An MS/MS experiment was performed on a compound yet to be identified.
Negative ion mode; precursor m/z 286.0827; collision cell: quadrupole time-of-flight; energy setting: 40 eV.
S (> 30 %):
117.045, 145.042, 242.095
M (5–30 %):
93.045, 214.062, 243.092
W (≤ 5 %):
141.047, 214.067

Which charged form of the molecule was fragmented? [M-H]-. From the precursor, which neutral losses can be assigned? CO2 (carbon dioxide) to 242.095. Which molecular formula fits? C14H13N3O4. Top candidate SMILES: O=C(O)C1CCCN1C(=O)c1cnc2ccccn2c1=O.
